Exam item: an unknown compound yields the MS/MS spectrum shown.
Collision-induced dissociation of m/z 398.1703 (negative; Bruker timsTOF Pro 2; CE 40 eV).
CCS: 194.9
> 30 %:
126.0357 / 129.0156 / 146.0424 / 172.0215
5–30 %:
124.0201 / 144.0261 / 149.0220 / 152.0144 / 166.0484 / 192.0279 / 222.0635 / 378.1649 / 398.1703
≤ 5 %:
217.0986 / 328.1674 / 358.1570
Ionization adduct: [M-H]-. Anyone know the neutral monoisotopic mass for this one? 399.1770. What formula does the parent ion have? C19H23F3N3O3-. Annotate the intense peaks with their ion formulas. 146.0424 C6H6F2NO-, 129.0156 C6H3F2O-, 126.0357 C6H5FNO-. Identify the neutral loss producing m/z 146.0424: C13H17FN2O2. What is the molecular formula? C19H24F3N3O3. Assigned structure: COc1ccccc1N1CCC(CNC(=O)C2CCC(C(F)(F)F)NC2=O)C1.
